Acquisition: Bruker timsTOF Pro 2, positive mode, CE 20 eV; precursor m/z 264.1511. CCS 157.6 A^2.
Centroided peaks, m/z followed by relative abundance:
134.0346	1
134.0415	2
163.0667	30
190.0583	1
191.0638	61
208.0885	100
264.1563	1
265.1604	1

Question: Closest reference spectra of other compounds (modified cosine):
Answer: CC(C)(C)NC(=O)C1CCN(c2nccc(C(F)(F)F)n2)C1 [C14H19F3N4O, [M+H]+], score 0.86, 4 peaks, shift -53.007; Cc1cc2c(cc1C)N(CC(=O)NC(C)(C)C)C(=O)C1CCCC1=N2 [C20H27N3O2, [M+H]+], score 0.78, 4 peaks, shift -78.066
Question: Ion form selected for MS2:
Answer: [M+H]+
Question: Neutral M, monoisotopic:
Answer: 263.1434
Question: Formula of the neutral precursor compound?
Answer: C14H18FN3O
Question: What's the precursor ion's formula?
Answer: C14H19FN3O+
Question: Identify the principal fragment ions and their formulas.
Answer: 208.0885 C10H11FN3O+, 163.0667 C9H8FN2+
Question: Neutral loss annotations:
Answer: C4H8 (butene) to 208.0885
Question: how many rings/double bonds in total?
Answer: 7
Question: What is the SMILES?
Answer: C(N)(=O)CN(Cc1ccc(F)cc1C#N)C(C)(C)C
